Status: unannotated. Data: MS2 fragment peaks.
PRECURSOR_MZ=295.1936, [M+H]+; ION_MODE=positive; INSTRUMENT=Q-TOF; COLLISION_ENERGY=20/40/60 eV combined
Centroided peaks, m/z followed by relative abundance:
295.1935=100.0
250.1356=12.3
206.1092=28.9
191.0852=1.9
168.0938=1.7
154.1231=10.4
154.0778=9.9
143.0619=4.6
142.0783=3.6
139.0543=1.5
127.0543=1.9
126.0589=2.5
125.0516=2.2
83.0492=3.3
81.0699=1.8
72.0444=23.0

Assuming [M+H]+, subtracting the adduct gives 295.1936 - 1.0073 = 294.1863 Da for the neutral.
How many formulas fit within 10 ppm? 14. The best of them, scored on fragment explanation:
C15H23FN4O +2.5 ppm, 95%
C18H22N4 +6.4 ppm, 58%
C10H26N6O2S +8.6 ppm, 77%
For C15H23FN4O, m/z 142.0783 corresponds to C6H9FN3+; C10H26N6O2S offers no such fragment.
best_formula=C15H23FN4O ppm_error=+2.5 rdbe=6
Main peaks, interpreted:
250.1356 C13H17FN3O+, loss of dimethylamine or ethylamine (C2H7N)
206.1092 C11H13FN3+, loss of C4H11NO
154.1231 C9H16NO+, loss of C6H8FN3
154.0778 C7H9FN3+, loss of C8H15NO
142.0783 C6H9FN3+, loss of C9H15NO
83.0492 C5H7O+, loss of C10H17FN4
72.0444 C3H6NO+, loss of C12H18FN3
Compound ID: 2-[1-(6-ethyl-5-fluoropyrimidin-4-yl)piperidin-4-yl]-N,N-dimethylacetamide; molecular formula C15H23FN4O; SMILES CCc1ncnc(N2CCC(CC(=O)N(C)C)CC2)c1F
